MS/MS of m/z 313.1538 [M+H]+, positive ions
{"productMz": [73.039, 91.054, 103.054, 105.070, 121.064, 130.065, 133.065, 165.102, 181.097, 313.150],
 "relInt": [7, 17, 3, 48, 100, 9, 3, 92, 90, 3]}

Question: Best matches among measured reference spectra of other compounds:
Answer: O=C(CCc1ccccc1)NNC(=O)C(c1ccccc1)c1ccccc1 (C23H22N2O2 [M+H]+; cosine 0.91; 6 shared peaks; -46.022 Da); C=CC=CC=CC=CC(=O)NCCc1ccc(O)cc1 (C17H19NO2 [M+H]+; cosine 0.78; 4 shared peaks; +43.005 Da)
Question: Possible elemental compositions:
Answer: C13H21ClN6O (0.0 ppm), C10H24N4O5S (-0.7 ppm), C15H24ClF3O (-0.8 ppm), C18H20N2O3 (-2.8 ppm); 18 CHNOPSFCl formulas within 5 ppm
Question: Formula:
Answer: C18H20N2O3
Question: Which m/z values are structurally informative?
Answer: 121.064 = methoxybenzyl, 91.054 = benzyl/tropylium
Question: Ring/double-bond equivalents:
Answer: 10
Question: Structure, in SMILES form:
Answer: COc1ccc(CC(=O)NNC(=O)CCc2ccccc2)cc1
Question: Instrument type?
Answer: Orbitrap ID-X
Question: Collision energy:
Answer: stepped or merged NCE 15/20/60
